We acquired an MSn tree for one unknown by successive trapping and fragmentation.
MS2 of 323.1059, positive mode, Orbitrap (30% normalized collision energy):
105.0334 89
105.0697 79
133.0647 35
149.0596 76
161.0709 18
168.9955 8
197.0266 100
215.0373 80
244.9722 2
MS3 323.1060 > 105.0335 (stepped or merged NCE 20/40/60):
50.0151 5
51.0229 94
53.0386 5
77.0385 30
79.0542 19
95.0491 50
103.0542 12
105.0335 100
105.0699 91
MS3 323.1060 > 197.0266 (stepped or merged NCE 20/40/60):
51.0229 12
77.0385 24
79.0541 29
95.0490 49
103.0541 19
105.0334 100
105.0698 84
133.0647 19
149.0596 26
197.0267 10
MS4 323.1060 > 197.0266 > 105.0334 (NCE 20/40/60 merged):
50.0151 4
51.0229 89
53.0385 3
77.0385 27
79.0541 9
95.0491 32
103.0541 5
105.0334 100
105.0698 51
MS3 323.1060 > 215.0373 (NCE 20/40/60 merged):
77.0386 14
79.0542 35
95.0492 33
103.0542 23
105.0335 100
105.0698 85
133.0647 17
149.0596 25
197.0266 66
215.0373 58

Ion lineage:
C15H19N2O4S+ -(C8H14N2O3S)-> C7H5O+
C15H19N2O4S+ -(C6H10N2O)-> C9H9O3S+ -(C2H4O2S)-> C7H5O+
ADDUCT: [M+H]+
FORMULA: C15H18N2O4S
SMILES: CC(C)c1cc(NS(=O)(=O)c2cccc3c2OCCC3)no1
NAME: N-[5-(propan-2-yl)-1,2-oxazol-3-yl]-3,4-dihydro-2H-1-benzopyran-8-sulfonamide
